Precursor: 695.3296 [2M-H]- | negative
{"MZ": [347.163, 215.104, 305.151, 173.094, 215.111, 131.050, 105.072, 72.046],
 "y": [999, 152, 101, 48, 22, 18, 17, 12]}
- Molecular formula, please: C18H24N2O5
- Structural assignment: CC(=O)N(CC(=O)O)CC1CN(C(=O)Cc2ccccc2C)CCO1
- Instrument: Bruker timsTOF Pro 2
- Which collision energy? stepped 20/40/60 eV
- CCS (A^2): 256.1
